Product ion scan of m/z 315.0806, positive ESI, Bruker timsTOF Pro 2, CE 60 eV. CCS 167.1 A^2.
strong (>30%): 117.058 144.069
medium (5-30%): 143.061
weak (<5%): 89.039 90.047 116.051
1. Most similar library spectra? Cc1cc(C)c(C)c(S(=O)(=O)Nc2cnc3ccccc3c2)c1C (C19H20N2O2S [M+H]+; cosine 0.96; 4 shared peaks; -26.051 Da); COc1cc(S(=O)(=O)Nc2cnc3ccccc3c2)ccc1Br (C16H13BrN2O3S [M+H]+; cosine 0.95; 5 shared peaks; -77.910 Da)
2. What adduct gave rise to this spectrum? [M+H]+
3. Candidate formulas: C16H14N2O3S (+2.6 ppm), C13H13ClF2N4O (-4.0 ppm), C10H16F2N2O5S (-4.7 ppm), C11H14F4N2O2S (+6.7 ppm), C9H16F5O4P (+8.6 ppm); 68 CHNOPSFCl formulas within 10 ppm
4. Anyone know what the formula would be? C16H14N2O3S
5. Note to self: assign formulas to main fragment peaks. 144.069 C9H8N2+; 143.061 C9H7N2+; 90.047 C7H6+; 89.039 C7H5+
6. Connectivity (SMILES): COc1cccc(S(=O)(=O)Nc2cccc3cccnc23)c1
